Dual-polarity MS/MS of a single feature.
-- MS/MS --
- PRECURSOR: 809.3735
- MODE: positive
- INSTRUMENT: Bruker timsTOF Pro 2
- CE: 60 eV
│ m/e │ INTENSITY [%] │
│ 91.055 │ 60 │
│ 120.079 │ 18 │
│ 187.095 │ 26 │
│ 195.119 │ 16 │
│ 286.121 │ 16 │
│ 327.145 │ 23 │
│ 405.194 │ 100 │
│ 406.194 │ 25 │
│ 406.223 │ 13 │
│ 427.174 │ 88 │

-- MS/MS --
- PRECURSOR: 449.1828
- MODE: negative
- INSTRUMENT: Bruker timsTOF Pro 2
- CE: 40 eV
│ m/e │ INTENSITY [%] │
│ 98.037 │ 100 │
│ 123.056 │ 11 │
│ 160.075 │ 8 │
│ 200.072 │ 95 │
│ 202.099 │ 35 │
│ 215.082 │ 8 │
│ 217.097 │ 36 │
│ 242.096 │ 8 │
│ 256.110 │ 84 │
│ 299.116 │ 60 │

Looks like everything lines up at 404.1831 from 809.3735 as [2M+H]+, 404.1846 from 449.1828 as [M+HCOO]- neutral.
formula	C23H24N4O3
fragments	from the [M+HCOO]- precursor, 299.116 C15H15N4O3-, 256.110 C14H14N3O2-, 202.099 C11H12N3O-, 123.056 C6H7N2O-, 98.037 C3H4N3O-
smiles	n1oc(C2CC(=O)N(Cc3ccccc3)C2)nc1CC(=O)NCCc1ccccc1
name	2-[5-(1-benzyl-5-oxopyrrolidin-3-yl)-1,2,4-oxadiazol-3-yl]-N-(2-phenylethyl)acetamide
